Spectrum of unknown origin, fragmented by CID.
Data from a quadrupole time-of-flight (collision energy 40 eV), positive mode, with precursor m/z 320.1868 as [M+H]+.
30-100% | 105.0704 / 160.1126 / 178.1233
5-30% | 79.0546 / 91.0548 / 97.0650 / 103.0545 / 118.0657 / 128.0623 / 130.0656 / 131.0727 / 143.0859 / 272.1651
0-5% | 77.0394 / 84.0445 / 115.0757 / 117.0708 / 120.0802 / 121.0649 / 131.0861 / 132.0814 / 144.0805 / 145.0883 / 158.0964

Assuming [M+H]+, what neutral mass results? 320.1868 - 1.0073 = 319.1795 Da.
Mass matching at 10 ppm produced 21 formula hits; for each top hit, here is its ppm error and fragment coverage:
C18H25NO4 +3.7 ppm, 99%
C16H22FN5O -4.1 ppm, 98%
C18H26ClN3 -6.3 ppm, 88%
The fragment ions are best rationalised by C18H25NO4 (delta +3.7 ppm, RDBE 7).
Taking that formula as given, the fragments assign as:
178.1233 C11H16NO+, loss of C7H10O3
160.1126 C11H14N+, loss of C7H12O4
128.0623 C10H8+, loss of C8H18NO4
118.0657 C8H8N+, loss of C10H18O4
105.0704 C8H9+, loss of C10H17NO4
97.0650 C6H9O+, loss of C12H17NO3
91.0548 C7H7+, loss of C11H19NO4; benzyl/tropylium
The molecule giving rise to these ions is CC1CN(C(=O)C(O)C2CCOCC2)CC(c2ccccc2)O1 (C18H25NO4).
